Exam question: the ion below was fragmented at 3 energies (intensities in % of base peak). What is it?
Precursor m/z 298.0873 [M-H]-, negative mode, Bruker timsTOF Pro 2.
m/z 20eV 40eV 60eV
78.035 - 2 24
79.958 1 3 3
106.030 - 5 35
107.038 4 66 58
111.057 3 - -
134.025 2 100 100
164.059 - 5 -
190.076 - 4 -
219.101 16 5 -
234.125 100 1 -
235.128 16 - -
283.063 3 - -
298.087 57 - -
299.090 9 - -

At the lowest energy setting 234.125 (C12H16N3O2-) is the base peak; at the highest, 134.025 (C7H4NO2-) is.
1. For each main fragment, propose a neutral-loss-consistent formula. 234.125 C12H16N3O2-, 219.101 C11H13N3O2-, 134.025 C7H4NO2-, 107.038 C6H5NO-, 106.030 C6H4NO-, 78.035 C5H4N-
2. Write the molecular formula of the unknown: C12H17N3O4S
3. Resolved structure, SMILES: COc1ccc(NC(=O)CN2CCCNS2(=O)=O)cc1
